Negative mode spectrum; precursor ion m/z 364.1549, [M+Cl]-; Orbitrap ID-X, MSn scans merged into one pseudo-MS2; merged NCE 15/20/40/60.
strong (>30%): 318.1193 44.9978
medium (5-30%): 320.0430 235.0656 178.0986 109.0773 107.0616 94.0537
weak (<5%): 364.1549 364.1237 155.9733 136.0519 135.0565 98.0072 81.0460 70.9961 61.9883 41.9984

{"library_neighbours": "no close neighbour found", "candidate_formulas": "C9H25ClFN9O (+0.1 ppm), C17H23N5O2 (+1.0 ppm), C12H26F3N5S (-1.8 ppm), C17H31NOS2 (+2.4 ppm), C14H27ClF3N3 (+2.9 ppm); 13 CHNOPSFCl formulas within 5 ppm", "formula": "C17H23N5O2", "fragments": "178.0986 C9H12N3O-", "diagnostic_ions": "41.9984 = cyanate", "rdbe": "9", "smiles": "COc1ccc(-c2cn(CC(=O)NC3CCCCCC3)nn2)cn1"}
